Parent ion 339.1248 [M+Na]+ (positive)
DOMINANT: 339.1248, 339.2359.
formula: C16H20N4OS
instrument: Orbitrap ID-X
collision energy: 20% (normalized)
